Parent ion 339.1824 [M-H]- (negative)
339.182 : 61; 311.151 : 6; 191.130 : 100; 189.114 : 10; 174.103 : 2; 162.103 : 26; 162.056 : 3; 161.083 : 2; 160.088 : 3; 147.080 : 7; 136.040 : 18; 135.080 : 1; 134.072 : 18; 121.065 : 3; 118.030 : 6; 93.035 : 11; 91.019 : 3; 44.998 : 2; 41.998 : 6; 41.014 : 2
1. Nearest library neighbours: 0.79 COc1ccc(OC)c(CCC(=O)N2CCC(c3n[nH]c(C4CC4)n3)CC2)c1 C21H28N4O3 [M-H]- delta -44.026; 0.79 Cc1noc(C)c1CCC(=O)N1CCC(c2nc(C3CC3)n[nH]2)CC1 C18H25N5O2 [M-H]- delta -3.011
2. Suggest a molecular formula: C19H24N4O2
3. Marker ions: 41.998 = cyanate
4. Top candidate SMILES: CCOc1ccccc1C(=O)N1CCC(c2nc(C3CC3)n[nH]2)CC1
5. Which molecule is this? 4-(5-CYCLOPROPYL-4H-1,2,4-TRIAZOL-3-YL)-1-(2-ETHOXYBENZOYL)PIPERIDINE
6. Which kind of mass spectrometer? Orbitrap ID-X, MSn scans merged into one pseudo-MS2
7. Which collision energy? NCE 20/40/45/60 merged
